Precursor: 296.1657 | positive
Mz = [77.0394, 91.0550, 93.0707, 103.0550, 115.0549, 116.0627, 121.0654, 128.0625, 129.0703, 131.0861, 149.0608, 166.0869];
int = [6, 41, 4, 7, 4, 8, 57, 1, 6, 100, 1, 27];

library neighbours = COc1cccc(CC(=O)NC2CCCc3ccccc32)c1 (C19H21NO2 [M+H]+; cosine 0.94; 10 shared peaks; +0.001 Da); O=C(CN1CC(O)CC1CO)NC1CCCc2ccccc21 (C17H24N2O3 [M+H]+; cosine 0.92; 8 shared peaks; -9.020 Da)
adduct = [M+H]+
formula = C19H21NO2
fragments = 166.0869 C9H12NO2+; 131.0861 C10H11+; 129.0703 C10H9+; 121.0654 C8H9O+; 116.0627 C9H8+; 103.0550 C8H7+; 91.0550 C7H7+; 77.0394 C6H5+
groups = amide; phenol; benzene ring
smiles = c1ccc(C(C)C(=O)NC2CCCc3ccccc32)cc1O
instrument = Bruker timsTOF Pro 2
collision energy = 20/40/60 eV combined
